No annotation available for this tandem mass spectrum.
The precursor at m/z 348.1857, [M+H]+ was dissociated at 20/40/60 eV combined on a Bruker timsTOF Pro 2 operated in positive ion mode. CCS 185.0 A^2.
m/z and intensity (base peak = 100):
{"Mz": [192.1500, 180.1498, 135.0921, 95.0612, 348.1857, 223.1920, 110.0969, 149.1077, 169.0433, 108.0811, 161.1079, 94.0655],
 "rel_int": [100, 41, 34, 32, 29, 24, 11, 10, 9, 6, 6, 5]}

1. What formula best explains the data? C17H25N5OS
2. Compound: 1-methyl-1-{[(2R,3S)-1-methyl-2-(1-methyl-1H-pyrazol-4-yl)piperidin-3-yl]methyl}-3-(thiophen-3-yl)urea
3. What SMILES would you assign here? CN(CC1CCCN(C)C1c1cnn(C)c1)C(=O)Nc1ccsc1
